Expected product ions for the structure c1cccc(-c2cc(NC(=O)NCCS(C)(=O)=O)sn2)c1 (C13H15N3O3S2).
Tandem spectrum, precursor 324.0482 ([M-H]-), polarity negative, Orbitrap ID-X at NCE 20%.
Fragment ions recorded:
# ProductMz | Height
41.9983 | 42
78.9857 | 12
175.0330 | 100
218.0388 | 3
244.0543 | 5
324.0472 | 6
